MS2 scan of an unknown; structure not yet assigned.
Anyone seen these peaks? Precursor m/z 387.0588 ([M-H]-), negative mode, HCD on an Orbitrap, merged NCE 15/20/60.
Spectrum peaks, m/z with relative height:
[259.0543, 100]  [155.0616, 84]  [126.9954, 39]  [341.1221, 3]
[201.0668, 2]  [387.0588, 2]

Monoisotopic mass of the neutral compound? 388.0648
What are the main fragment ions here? 259.0543 C13H11N2O2S-; 155.0616 C10H7N2-; 126.9954 C6H4ClO-
Which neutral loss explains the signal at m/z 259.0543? C6H5ClO
Empirical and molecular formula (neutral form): C19H17ClN2O3S
Can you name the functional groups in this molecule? phenol, thioether, benzene ring, pyrimidine, aryl chloride
In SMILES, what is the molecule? O=c1[nH]c(SCCOc2ccc(Cl)cc2)nc(O)c1Cc1ccccc1
Annotated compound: 5-benzyl-2-{[2-(4-chlorophenoxy)ethyl]sulfanyl}-6-hydroxy-4(3H)-pyrimidinone
